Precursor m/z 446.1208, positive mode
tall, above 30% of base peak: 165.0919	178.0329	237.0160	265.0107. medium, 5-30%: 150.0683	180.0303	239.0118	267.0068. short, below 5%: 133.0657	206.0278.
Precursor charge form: [M+H]+. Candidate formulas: C21H23N3O4S2 (+1.2 ppm), C17H29ClFNO5S2 (-5.5 ppm), C11H24ClF4N7OS2 (+6.0 ppm), C15H19F4N3O8 (+6.1 ppm), C11H25F2N3O11S (-9.6 ppm); 265 CHNOPSFCl formulas within 10 ppm. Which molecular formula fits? C21H23N3O4S2. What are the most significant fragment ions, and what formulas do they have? 237.0160 C10H9N2OS2+, 165.0919 C10H13O2+. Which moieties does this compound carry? amide, methoxy, thioether, benzene ring, thiophene, pyrimidine. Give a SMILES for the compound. c1(SCC(=O)NCCc2ccc(OC)c(OC)c2)nc2sc3c(c2c(=O)[nH]1)CCC3. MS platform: Bruker timsTOF Pro 2. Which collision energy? 40 eV. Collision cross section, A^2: 190.4.
